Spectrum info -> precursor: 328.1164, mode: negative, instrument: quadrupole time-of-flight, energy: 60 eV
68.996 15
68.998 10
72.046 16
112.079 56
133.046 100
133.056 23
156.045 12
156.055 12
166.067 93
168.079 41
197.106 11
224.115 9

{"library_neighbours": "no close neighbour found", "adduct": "[M-H]-", "formula": "C16H18F3NO3", "fragments": "168.079 C9H12O3-, 166.067 C12H8N-, 133.046 C9H6F-, 112.079 C6H10NO-, 72.046 C3H6NO-, 68.998 C3HO2-, 68.996 CF3-", "smiles": "CC(C(=O)O)C(=O)NC1CCCC1c1ccccc1C(F)(F)F"}
